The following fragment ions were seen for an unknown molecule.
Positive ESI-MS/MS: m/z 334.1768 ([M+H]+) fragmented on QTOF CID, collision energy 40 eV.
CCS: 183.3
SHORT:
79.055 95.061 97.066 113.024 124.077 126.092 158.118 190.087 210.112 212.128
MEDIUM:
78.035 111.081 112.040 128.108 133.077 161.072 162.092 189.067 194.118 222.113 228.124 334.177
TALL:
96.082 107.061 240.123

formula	C17H23N3O4
smiles	COCC1(O)CCN(C(=O)C2CC(=O)N(c3ccccn3)C2)CC1
name	4-[4-hydroxy-4-(methoxymethyl)piperidine-1-carbonyl]-1-(pyridin-2-yl)pyrrolidin-2-one
